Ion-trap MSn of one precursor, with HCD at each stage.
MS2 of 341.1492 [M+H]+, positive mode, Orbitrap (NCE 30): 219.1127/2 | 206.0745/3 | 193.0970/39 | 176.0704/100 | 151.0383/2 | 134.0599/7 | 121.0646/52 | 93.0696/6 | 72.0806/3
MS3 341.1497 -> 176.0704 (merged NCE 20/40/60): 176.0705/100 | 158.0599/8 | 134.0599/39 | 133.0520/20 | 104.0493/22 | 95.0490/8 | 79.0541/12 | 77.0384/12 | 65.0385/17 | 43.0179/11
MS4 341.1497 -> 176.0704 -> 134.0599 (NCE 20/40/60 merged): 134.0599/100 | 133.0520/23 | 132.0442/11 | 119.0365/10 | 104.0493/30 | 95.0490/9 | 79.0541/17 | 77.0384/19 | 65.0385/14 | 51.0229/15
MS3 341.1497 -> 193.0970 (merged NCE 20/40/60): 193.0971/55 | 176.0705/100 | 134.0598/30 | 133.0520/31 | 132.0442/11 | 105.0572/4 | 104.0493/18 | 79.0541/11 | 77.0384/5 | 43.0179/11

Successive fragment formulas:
C19H21N2O4+ -(C9H11NO2)-> C10H10NO2+ -(C2H2O)-> C8H8NO+
C19H21N2O4+ -(C9H8O2)-> C10H13N2O2+
1. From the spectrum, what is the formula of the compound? C19H20N2O4
2. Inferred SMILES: Cc1noc(C)c1-c1ccc(CNC(=O)C(C)Oc2ccccc2)o1
